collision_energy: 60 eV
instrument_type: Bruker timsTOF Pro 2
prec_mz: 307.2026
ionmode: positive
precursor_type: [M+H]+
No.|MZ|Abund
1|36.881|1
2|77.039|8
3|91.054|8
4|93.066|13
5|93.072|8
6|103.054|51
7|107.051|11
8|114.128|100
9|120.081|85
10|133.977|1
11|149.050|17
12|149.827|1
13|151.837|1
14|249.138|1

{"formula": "C17H26N2O3", "smiles": "CNC(CC(C)(C)C)C(=O)NC(Cc1ccccc1)C(=O)O"}
